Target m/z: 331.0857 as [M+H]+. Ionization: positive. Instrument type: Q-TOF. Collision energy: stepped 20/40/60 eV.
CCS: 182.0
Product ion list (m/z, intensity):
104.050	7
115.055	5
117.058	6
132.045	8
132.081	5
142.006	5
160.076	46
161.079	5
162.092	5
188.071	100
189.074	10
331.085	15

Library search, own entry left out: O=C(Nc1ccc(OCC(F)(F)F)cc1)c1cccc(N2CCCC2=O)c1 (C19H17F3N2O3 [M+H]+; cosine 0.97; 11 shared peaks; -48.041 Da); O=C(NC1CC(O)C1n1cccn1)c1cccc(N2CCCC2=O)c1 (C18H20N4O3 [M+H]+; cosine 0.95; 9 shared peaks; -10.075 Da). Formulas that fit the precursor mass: C15H12ClFN6 (-3.6 ppm), C17H15ClN2O3 (+3.9 ppm), C10H18O12 (-4.2 ppm), C11H10N10OS (+7.4 ppm), C15H19FO3S2 (+7.4 ppm); 82 CHNOPSFCl formulas within 10 ppm. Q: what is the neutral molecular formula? C17H15ClN2O3. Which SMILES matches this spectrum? O=C(Nc1ccc(O)c(Cl)c1)c1cccc(N2CCCC2=O)c1. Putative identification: N-(3-chloro-4-hydroxyphenyl)-3-(2-oxopyrrolidin-1-yl)benzamide.
